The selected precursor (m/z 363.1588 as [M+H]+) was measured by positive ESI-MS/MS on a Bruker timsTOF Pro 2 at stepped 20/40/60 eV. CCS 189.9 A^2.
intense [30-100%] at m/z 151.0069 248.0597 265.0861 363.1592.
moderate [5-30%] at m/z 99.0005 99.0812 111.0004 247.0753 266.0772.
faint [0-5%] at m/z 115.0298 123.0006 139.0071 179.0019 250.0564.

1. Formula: C18H23ClN4O2
2. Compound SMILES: CCC1(NC(=O)c2nc(C(C)C)n(-c3ccccc3Cl)n2)CCOC1
